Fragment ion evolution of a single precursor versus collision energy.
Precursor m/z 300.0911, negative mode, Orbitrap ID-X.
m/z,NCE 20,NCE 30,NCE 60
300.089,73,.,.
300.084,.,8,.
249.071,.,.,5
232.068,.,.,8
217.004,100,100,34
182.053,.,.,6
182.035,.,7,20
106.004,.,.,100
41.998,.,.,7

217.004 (C10H4ClN3O-) is most intense at low collision energy but is overtaken by 106.004 (C4N3O-) at high collision energy.
ADDUCT	[M-H]-
FRAGMENTS	217.004 C10H4ClN3O-; 182.035 C10H4N3O-; 106.004 C4N3O-
FORMULA	C16H16ClN3O
SMILES	N#Cc1nc(-c2ccccc2Cl)oc1NC1CCCCC1
NAME	2-(2-chlorophenyl)-5-(cyclohexylamino)-1,3-oxazole-4-carbonitrile
